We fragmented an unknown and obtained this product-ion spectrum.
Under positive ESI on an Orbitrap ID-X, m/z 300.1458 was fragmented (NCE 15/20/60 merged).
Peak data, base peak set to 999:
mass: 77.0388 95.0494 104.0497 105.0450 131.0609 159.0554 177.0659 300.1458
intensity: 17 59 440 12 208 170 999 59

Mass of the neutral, [M+H]+ basis: 300.1458 - 1.0073 = 299.1385 Da
Formula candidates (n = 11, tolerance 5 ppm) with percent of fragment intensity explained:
C7H19ClFN9O 0.0 ppm, 63%
C15H17N5O2 +1.0 ppm, 100%
C12H18FN5O3 -2.8 ppm, 91%
C10H18ClN9 +3.9 ppm, 97%
C13H22N3O3P -4.5 ppm, 91%
best_formula=C15H17N5O2 ppm_error=+1.0 rdbe=10
Assigned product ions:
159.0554 C9H7N2O+, loss of C6H11N3O
131.0609 C8H7N2+, loss of C7H11N3O2
Each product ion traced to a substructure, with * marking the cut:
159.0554 *C(=O)c1cc(C)cc2cn[nH]c12
131.0609 *c1cc(C)cc2cn[nH]c12
Conclusion: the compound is CCc1noc(CN(C)C(=O)c2cc(C)cc3cn[nH]c23)n1, formula C15H17N5O2.
